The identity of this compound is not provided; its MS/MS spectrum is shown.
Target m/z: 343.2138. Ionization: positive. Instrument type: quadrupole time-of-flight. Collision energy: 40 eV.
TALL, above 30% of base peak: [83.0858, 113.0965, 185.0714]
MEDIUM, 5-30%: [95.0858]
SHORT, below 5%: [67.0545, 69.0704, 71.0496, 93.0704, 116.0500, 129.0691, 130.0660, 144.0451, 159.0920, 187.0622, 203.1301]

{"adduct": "[M+H]+", "precursor_ion": "C19H27N4O2+", "formula": "C19H26N4O2", "rdbe": "9", "groups": "amide, nitrile, pyridine, piperidine", "smiles": "CC(C)C1CCOC1C(=O)N1CCC(Nc2ccc(C#N)cn2)CC1"}
